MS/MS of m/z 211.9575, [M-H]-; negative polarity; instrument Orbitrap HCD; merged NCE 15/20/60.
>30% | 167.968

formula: C8H4ClNO2S
neutral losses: CO2 (carbon dioxide) to 167.968
smiles: O=C(O)c1sc2ncccc2c1Cl
